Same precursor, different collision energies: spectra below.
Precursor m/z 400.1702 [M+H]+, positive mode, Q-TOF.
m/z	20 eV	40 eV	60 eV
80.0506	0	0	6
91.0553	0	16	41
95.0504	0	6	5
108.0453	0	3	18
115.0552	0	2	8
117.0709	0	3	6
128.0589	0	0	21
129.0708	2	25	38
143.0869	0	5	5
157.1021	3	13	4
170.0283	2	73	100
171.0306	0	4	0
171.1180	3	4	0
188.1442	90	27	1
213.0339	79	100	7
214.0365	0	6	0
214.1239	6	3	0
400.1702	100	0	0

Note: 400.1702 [C21H26N3O3S+] is the top peak at low CE, replaced by 170.0283 [C7H8NO2S+] once the energy is high.
Which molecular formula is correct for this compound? C21H25N3O3S. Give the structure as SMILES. CS(=O)(=O)c1cccnc1CNC(=O)N1CC(c2ccccc2)C2(CCC2)C1.
